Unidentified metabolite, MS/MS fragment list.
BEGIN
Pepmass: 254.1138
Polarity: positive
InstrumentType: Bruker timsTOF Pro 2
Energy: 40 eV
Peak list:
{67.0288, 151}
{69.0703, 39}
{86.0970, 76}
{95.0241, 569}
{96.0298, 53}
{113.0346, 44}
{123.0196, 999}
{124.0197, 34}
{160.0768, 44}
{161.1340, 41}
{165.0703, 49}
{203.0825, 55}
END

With [M+H]+ as the ion type, we get M = 254.1138 - 1.0073 = 253.1065.
Formula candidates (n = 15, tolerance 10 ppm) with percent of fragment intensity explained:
C11H15N3O4 +1.1 ppm, 92%
C12H11N7 -4.2 ppm, 43%
C9H12FN7O -8.7 ppm, 52%
Scoring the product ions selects C11H15N3O4 (mass error +1.1 ppm, RDBE 6).
Fragment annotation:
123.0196 C5H3N2O2+, loss of C6H13NO2
95.0241 C4H3N2O+, loss of C7H13NO3
86.0970 C5H12N+, loss of C6H4N2O4; leucine/isoleucine immonium
69.0703 C5H9+, loss of C6H7N3O4
67.0288 C3H3N2+, loss of C8H13NO4
Product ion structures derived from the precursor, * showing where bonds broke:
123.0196 *C(=O)c1ccc(=O)[nH]n1
95.0241 *c1ccc(=O)[nH]n1
86.0970 *NC(*)CC(C)C
69.0703 *C(*)CC(C)C
Best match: CC(C)CC(NC(=O)c1ccc(=O)[nH]n1)C(=O)O [C11H15N3O4]
Be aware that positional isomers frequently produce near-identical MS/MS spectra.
